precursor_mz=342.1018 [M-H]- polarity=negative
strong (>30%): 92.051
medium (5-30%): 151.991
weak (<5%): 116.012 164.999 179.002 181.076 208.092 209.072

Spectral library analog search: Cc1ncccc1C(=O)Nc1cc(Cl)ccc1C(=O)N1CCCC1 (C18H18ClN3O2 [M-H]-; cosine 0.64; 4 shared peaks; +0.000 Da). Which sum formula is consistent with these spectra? C18H18ClN3O2. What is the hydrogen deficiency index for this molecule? 11. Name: N-[5-chloro-2-(pyrrolidine-1-carbonyl)phenyl]-2-methylpyridine-4-carboxamide. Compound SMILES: N1(C(=O)c2ccc(Cl)cc2NC(=O)c2ccnc(C)c2)CCCC1. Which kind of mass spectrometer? Bruker timsTOF Pro 2. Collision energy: 60 eV. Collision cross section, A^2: 181.2.
